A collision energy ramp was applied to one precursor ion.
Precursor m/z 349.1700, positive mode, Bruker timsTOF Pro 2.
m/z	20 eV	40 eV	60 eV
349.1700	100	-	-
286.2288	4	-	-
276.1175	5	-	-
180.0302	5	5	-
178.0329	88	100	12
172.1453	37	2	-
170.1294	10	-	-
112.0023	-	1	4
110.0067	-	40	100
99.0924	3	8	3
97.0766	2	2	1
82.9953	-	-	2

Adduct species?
[M+H]+
Top-ranked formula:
C17H24N4O2S
Any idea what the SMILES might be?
CCNC(=O)CN1CCN(Cc2nc(-c3ccsc3)oc2C)CC1
